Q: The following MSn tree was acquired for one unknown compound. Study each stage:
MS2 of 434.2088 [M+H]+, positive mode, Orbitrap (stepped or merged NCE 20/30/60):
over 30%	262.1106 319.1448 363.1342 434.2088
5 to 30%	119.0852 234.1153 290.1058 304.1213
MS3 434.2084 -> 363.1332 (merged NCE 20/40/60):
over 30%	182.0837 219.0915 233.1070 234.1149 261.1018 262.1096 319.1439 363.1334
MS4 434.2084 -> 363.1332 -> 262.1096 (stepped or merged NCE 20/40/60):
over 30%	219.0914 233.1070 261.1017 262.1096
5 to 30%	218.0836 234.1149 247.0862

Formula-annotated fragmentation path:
C25H28N3O4+ -(C4H9N)-> C21H19N2O4+ -(C4H5O3)-> C17H14N2O+
FORMULA	C25H27N3O4
SMILES	C1OC(=O)C(O)(CC)c2cc3n(c(=O)c21)Cc1c-3nc2ccccc2c1CCNC(C)C
NAME	Belotecan
